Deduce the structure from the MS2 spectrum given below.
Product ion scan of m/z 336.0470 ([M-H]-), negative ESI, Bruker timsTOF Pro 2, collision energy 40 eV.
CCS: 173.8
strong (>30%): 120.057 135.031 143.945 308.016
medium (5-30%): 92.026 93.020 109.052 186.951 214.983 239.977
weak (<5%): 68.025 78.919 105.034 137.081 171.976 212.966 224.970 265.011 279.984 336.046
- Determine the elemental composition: C13H16BrN5O
- Notes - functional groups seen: amide; aryl bromide
- Which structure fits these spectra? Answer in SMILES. C(=O)(NC1(c2nnc[nH]2)CCC1)c1cc(Br)cn1CC
